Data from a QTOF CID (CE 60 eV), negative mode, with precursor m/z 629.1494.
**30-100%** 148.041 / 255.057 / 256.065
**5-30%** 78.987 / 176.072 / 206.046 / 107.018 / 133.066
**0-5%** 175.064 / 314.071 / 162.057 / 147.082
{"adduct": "[2M-H]-", "formula": "C13H17NO6S", "rdbe": "6", "groups": "carboxylic acid, amide, sulfone, benzene ring", "smiles": "Cc1cc(OCC(=O)O)ccc1NC(=O)C(C)S(C)(=O)=O", "name": "2-[4-(2-methanesulfonylpropanamido)-3-methylphenoxy]acetic acid"}
